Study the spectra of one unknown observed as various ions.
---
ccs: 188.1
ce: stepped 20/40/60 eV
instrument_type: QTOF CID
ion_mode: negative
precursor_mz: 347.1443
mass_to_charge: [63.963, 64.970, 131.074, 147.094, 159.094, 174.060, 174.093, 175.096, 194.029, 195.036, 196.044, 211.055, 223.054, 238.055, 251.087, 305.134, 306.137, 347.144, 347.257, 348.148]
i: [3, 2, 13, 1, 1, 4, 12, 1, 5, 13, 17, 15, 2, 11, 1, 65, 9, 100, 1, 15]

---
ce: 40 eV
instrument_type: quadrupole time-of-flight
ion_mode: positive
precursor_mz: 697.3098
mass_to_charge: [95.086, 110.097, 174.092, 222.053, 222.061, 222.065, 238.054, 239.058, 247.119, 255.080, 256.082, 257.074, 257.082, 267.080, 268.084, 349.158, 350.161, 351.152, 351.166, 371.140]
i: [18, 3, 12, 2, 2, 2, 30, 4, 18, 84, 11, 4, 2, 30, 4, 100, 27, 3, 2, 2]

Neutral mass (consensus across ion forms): 348.1516 from 347.1443 as [M-H]-; 348.1513 from 697.3098 as [2M+H]+
Formula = C18H24N2O3S
Fragments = from the [M-H]- precursor, 305.134 C16H21N2O2S-, 196.044 C9H10NO2S-, 195.036 C9H9NO2S-, 174.093 C11H12NO-, 131.074 C9H9N-
Smiles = CC(=O)N1CCCc2ccc(S(=O)(=O)NCC3CC=CCC3)cc21
